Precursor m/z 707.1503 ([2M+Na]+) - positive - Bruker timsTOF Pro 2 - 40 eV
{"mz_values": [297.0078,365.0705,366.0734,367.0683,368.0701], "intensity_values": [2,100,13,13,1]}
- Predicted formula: C15H19ClN2O3S
- how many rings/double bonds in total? 7
